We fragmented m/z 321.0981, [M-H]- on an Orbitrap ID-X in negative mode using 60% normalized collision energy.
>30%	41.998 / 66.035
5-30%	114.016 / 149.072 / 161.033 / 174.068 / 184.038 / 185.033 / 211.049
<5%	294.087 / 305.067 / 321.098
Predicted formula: C15H13F3N4O. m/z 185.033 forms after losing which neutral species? C7H8N2O. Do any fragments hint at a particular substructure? 41.998 = cyanate. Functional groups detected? pyridine, pyrimidine, trifluoromethyl. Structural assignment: O=c1[nH]c(C2CC2)nc2c1CN(c1ccc(C(F)(F)F)cn1)C2.
